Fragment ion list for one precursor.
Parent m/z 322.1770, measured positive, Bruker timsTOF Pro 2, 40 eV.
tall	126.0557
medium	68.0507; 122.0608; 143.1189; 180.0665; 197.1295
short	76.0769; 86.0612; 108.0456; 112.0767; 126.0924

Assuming [M+H]+, subtracting the adduct gives 322.1770 - 1.0073 = 321.1697 Da for the neutral.
Filtering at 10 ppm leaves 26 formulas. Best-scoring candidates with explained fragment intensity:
C9H23N9O2S +0.6 ppm, 100%
C16H23N3O4 +2.7 ppm, 100%
C11H21F2N7O2 -8.6 ppm, 100%
Fragment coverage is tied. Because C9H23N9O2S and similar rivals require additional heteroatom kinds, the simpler C16H23N3O4 is chosen (+2.7 ppm; RDBE 7).
Given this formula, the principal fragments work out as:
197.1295 C10H17N2O2+, loss of C6H7NO2
180.0665 C9H10NO3+, loss of C7H14N2O
143.1189 C7H15N2O+, loss of C9H9NO3
126.0557 C6H8NO2+, loss of C10H16N2O2
122.0608 C7H8NO+, loss of C9H16N2O3
76.0769 C3H10NO+, loss of C13H14N2O3
68.0507 C4H6N+, loss of C12H18N2O4
Substructures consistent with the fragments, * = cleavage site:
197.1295 *CCC(=O)N1CC2OCCN(C)C2C1
180.0665 *C(=O)CCn1c(C)cc(O)cc1=O
143.1189 *N1CC2OCCN(C)C2C1
126.0557 *n1c(C)cc(O)cc1=O
Output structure Cc1cc(O)cc(=O)n1CCC(=O)N1CC2OCCN(C)C2C1, formula C16H23N3O4.
